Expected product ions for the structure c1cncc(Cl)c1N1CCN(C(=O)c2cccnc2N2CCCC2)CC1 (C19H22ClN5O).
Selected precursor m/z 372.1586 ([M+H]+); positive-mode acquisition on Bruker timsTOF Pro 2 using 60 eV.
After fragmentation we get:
above 30% of base peak: [130.0655 156.0684 157.0763]
5-30%: [78.0342 118.0549 128.0496 131.0627 142.0529 147.0557 155.0608 175.0868]
